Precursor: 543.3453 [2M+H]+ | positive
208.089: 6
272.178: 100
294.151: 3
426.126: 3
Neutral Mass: 271.1685
Formula: C16H21N3O
Rdbe: 8
Groups: amide, benzene ring, imidazole
Smiles: n1c(C)[nH]c2ccc(NC(=O)CCC3CCCC3)cc12
Name: 3-cyclopentyl-N-(2-methyl-1H-1,3-benzodiazol-5-yl)propanamide
Instrument: Bruker timsTOF Pro 2
Collision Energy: 40 eV
Ccs: 241.6
